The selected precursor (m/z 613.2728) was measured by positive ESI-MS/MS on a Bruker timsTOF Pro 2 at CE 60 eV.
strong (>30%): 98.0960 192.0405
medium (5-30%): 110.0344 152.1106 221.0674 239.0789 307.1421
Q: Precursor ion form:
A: [2M+H]+
Q: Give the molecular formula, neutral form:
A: C14H18N4O4
Q: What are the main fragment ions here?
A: 192.0405 C8H6N3O3+; 110.0344 C4H4N3O+; 98.0960 C6H12N+
Q: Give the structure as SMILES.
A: O=C(O)c1cc(NC(=O)C2CC(=O)N(C3CCCC3)C2)[nH]n1
